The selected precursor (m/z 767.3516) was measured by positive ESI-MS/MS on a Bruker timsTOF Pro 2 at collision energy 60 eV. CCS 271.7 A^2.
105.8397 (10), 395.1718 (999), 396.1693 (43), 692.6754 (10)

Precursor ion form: [2M+Na]+. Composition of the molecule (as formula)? C19H24N4O4.
